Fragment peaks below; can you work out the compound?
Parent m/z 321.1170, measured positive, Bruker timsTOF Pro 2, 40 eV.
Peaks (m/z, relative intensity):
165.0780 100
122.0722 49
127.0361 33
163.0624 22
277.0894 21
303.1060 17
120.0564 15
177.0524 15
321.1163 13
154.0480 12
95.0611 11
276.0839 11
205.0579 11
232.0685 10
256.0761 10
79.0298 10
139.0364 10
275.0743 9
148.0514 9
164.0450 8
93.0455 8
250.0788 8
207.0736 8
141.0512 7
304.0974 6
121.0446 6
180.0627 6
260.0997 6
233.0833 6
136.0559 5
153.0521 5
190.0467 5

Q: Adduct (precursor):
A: [M+H]+
Q: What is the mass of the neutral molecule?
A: 320.1085
Q: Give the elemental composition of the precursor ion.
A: C15H15F2N4O2+
Q: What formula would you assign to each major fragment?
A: 303.1060 C15H13F2N4O+, 277.0894 C13H11F2N4O+, 232.0685 C12H8F2N3+, 154.0480 C8H6F2N+, 127.0361 C7H5F2+
Q: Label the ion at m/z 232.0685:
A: C12H8F2N3+
Q: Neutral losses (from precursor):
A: H2O (water) to 303.1060
Q: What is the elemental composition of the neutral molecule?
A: C15H14F2N4O2
Q: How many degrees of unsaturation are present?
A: 10
Q: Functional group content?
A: amide; aniline nitrogen; benzene ring; morpholine; aryl fluoride
Q: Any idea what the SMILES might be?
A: NC(=O)c1ccc(N2CCOC(c3ccc(F)cc3F)C2)nn1
Q: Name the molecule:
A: 6-[2-(2,4-difluorophenyl)morpholin-4-yl]pyridazine-3-carboxamide
